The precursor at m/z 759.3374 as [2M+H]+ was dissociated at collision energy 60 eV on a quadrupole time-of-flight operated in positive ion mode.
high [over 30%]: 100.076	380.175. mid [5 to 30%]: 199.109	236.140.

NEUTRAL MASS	379.1644
PRECURSOR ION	C40H43N10O6+
FRAGMENTS	236.140 C12H18N3O2+, 100.076 C5H10NO+
DIAGNOSTIC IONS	100.076 = methylene-morpholinium
FORMULA	C20H21N5O3
RDBE	13
GROUPS	amide; tertiary amine; benzene ring; morpholine; pyrazole
SMILES	O=C(CN1CCOCC1)Nc1ccc(NC(=O)c2n[nH]c3ccccc23)cc1
